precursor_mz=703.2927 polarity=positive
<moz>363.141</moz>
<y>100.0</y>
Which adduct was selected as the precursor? [2M+Na]+
neutral_monoisotopic_mass: 340.1511
Deduce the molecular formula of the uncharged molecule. C16H19F3N4O
MS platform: Bruker timsTOF Pro 2
Which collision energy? 20/40/60 eV combined
CCS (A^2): 264.5
